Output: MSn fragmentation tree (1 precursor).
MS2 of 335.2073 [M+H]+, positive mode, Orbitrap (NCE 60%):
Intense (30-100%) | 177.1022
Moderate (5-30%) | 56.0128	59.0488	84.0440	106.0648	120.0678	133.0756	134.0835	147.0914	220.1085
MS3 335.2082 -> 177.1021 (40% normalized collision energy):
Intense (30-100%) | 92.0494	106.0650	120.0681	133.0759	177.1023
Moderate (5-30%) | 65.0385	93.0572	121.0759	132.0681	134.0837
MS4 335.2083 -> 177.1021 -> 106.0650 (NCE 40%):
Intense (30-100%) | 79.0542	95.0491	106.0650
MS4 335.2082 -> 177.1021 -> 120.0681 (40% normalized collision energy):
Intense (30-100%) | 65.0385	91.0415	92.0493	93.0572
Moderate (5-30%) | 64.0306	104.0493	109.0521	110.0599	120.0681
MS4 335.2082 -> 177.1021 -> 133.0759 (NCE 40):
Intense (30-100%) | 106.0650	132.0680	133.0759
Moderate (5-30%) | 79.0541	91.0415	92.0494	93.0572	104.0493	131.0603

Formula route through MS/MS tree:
C17H27N4O3+ -(C7H14N2O2)-> C10H13N2O+ -(C3H5NO)-> C7H8N+
C17H27N4O3+ -(C7H14N2O2)-> C10H13N2O+ -(C3H5O)-> C7H8N2+
C17H27N4O3+ -(C7H14N2O2)-> C10H13N2O+ -(C2H4O)-> C8H9N2+
- Composition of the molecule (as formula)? C17H26N4O3
- Can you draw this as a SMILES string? CC1CN(C(=O)NCc2cccc(N3CCOCC3)n2)C(C)CO1
